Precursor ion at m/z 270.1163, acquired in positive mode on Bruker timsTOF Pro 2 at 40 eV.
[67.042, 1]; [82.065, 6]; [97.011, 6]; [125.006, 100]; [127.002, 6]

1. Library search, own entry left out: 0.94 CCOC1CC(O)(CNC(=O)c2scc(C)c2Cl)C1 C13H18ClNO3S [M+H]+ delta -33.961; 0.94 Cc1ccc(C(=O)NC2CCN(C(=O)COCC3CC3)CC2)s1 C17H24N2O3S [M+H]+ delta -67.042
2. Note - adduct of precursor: [M+H]+
3. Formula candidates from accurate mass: C13H19NO3S (+1.7 ppm), C9H18F2N3O2P (-5.4 ppm), C10H18ClF2N3O (-6.0 ppm); 16 CHNOPSFCl formulas within 10 ppm
4. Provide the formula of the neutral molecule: C13H19NO3S
5. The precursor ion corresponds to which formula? C13H20NO3S+
6. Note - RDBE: 5
7. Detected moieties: amide; alcohol; thiophene
8. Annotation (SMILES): O(CC)C1CC(O)(CNC(=O)c2ccc(C)s2)C1
